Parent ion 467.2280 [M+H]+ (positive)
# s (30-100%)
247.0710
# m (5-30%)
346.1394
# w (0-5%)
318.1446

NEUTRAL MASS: 466.2216
FORMULA: C25H30N4O5
FRAGMENTS: 346.1394 C17H20N3O5+, 318.1446 C16H20N3O4+, 247.0710 C12H11N2O4+
CLASS: Carboxylic acids and derivatives / Amino acids, peptides, and analogues
GROUPS: amide; methoxy; benzene ring; pyrimidine
SMILES: COc1cc2ncn(CC(=O)NC(C(=O)NCCc3ccccc3)C(C)C)c(=O)c2cc1OC
INSTRUMENT: Orbitrap ID-X
COLLISION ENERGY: NCE 20
